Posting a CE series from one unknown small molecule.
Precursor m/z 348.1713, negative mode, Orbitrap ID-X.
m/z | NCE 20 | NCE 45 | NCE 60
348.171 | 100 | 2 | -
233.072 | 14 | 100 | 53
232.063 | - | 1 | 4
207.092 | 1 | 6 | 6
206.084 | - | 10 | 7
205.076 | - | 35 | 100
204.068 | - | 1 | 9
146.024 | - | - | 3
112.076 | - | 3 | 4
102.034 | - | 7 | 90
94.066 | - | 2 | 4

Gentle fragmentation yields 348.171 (C21H22N3O2-) as the main ion, while stronger fragmentation makes 205.076 (C14H9N2-) the main ion.
1. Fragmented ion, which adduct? [M-H]-
2. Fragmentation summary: 233.072 C15H9N2O-; 206.084 C14H10N2-; 205.076 C14H9N2-
3. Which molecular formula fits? C21H23N3O2
4. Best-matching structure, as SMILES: CC1CCC(O)CN1C(=O)Nc1c(-c2ccccc2)[nH]c2ccccc12
